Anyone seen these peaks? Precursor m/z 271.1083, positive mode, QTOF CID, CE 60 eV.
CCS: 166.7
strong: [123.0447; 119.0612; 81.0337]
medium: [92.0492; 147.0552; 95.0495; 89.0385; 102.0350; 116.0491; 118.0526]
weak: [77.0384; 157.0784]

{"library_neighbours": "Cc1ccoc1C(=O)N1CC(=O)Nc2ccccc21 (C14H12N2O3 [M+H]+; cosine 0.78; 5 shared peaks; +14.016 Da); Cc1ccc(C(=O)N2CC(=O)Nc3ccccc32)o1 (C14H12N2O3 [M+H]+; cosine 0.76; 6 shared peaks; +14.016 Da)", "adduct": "[M+H]+", "formula": "C15H14N2O3", "smiles": "Cc1cc(C(=O)Nc2ccc3c(c2)CC(=O)N3)c(C)o1"}
